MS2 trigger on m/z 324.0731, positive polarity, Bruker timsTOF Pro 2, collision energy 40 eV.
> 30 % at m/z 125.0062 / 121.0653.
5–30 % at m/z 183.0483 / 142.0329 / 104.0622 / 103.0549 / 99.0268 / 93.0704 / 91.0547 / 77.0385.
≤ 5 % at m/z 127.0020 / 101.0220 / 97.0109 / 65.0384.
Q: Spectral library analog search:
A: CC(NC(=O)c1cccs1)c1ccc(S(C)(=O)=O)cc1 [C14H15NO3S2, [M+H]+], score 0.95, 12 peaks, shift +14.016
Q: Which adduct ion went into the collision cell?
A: [M+H]+
Q: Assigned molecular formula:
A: C15H17NO3S2
Q: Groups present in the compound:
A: amide, sulfone, benzene ring, thiophene
Q: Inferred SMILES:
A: Cc1ccc(C(=O)NC(C)c2ccc(S(C)(=O)=O)cc2)s1
